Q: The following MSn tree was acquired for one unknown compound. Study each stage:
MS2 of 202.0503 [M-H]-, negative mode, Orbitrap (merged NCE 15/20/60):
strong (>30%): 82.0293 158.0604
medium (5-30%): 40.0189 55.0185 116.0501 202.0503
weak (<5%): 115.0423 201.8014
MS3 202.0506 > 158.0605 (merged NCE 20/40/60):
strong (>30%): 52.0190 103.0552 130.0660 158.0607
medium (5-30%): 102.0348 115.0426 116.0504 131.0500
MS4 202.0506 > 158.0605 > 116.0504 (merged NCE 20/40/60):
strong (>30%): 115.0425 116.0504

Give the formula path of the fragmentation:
C11H8NO3- -(CO2)-> C10H8NO- -(C2H2O)-> C8H6N-
FORMULA: C11H9NO3
SMILES: C(=O)(O)c1c(-c2ccccc2)noc1C
